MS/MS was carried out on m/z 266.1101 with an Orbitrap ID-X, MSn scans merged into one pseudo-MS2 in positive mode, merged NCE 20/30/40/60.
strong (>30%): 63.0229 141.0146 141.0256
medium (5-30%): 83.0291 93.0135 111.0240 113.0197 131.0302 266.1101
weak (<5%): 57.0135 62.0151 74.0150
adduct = [M+H]+
candidate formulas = C5H15ClF3N7 (-0.5 ppm), C13H13F2N3O (+0.6 ppm), C8H19N5OS2 (-1.1 ppm), C15H17ClFN (-2.0 ppm), C10H20ClN3OS (+4.8 ppm); 8 CHNOPSFCl formulas within 5 ppm
formula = C13H13F2N3O
fragments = 141.0146 C7H3F2O+; 113.0197 C6H3F2+; 93.0135 C6H2F+
groups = amide; benzene ring; pyrazole; aryl fluoride
smiles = O=C(Nc1n[nH]c(CC)c1C)c1c(F)cccc1F
